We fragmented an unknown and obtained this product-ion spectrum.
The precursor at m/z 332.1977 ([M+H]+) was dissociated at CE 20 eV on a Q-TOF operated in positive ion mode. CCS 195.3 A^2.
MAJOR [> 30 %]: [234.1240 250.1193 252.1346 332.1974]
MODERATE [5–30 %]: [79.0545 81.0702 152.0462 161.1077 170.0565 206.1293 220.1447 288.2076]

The [M+H]+ assignment implies a neutral mass of 332.1977 - 1.0073 = 331.1904 Da.
Tolerance 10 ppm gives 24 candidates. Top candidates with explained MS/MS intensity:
C11H25N9OS +0.4 ppm, 74%
C9H27FN7O3P +2.2 ppm, 74%
C18H25N3O3 +2.5 ppm, 100%
C12H26N7O2P +5.6 ppm, 69%
C11H22FN9O2 +7.2 ppm, 74%
Evidence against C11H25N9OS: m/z 170.0565 is matched only by C6H8N3O3+ from C18H25N3O3.
C18H25N3O3 is favoured by the fragmentation data (+2.5 ppm; RDBE 8).
Fragments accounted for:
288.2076 C17H26N3O+, loss of carbon dioxide (CO2)
252.1346 C12H18N3O3+, loss of C6H8
250.1193 C12H16N3O3+, loss of C6H10
234.1240 C12H16N3O2+, loss of C6H10O
206.1293 C11H16N3O+, loss of C7H10O2
170.0565 C6H8N3O3+, loss of C12H18
81.0702 C6H9+, loss of C12H17N3O3
Substructure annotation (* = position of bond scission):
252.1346 *OC(=O)c1cnn(CC(=O)NC2CCCCC2)c1
250.1193 *OC(=O)c1cnn(CC(=O)NC2CCCCC2)c1
234.1240 *C(=O)c1cnn(CC(=O)NC2CCCCC2)c1
206.1293 *c1cnn(CC(=O)NC2CCCCC2)c1
Spectrum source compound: O=C(Cn1cc(C(=O)OC2(C3CC3)CC2)cn1)NC1CCCCC1, C18H25N3O3.
